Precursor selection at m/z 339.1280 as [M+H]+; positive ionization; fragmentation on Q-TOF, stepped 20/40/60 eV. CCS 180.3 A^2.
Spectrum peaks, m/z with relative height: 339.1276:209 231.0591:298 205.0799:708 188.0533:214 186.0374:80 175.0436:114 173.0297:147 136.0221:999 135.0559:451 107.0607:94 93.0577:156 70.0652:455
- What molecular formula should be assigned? C18H18N4OS
- Canonical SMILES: O=C(NCc1ccncc1)N1CCCC1c1nc2ccccc2s1
